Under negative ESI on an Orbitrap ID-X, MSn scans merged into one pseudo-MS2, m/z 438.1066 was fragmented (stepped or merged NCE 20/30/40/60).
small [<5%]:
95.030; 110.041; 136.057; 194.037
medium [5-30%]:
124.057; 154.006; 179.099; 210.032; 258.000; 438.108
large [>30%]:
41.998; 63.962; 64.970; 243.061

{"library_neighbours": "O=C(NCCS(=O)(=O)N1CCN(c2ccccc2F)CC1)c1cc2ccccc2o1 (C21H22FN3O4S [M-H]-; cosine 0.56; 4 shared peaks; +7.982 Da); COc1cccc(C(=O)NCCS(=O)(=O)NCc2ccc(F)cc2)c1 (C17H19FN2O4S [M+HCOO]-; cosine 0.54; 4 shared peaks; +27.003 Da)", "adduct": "[M-H]-", "neutral_mass": "439.1133", "candidate_formulas": "C17H17F3N7O2P (+1.2 ppm), C20H23ClFN3O3S (+1.4 ppm), C13H26Cl2F2N5O3P (+4.6 ppm); 127 CHNOPSFCl formulas within 5 ppm", "formula": "C20H23ClFN3O3S", "fragments": "243.061 C10H12FN2O2S-; 154.006 C7H5ClNO-; 64.970 HO2S-; 63.962 O2S-; 41.998 CNO-", "diagnostic_ions": "41.998 = cyanate", "groups": "amide, aniline nitrogen, sulfonamide, benzene ring, piperazine, aryl fluoride, aryl chloride", "smiles": "O=C(NCCCS(=O)(=O)N1CCN(c2ccc(F)cc2)CC1)c1ccc(Cl)cc1"}
